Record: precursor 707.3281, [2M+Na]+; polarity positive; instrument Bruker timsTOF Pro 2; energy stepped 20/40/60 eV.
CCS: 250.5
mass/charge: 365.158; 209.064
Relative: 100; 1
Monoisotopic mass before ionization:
342.1692
Deduce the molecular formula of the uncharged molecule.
C18H22N4O3
Functional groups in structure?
lactam; tertiary amine; benzene ring; morpholine
What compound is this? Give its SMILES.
CC1CN(C)CC(c2nc(-c3cccc(N4CCCC4=O)c3)no2)O1
